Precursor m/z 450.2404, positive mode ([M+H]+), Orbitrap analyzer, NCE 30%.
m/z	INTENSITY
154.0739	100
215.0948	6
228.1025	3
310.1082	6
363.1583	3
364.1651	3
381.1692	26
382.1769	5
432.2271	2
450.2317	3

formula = C26H31N3O4
smiles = C=CC(C)(C)C1(CC2NC(=O)C3CCCN3C2=O)C(=O)Nc2cc3c(cc21)C=CC(C)(C)O3
name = Asperversiamide H
reported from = Aspergillus versicolor
